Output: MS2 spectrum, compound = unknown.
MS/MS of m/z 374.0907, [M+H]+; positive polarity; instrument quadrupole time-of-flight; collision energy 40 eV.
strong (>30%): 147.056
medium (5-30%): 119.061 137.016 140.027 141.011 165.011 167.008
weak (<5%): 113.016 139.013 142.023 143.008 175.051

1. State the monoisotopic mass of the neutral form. 373.0829
2. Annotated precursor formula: C18H17ClN3O4+
3. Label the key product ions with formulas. 165.011 C9H6ClO+; 147.056 C8H7N2O+; 119.061 C7H7N2+
4. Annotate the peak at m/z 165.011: C9H6ClO+
5. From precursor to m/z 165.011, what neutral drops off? C9H11N3O3
6. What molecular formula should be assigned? C18H16ClN3O4
7. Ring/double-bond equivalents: 12
8. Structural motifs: carboxylic acid; amide; benzene ring; imidazole; aryl chloride
9. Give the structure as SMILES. O=C(O)CC(NC(=O)Cn1c(=O)[nH]c2ccccc21)c1cccc(Cl)c1
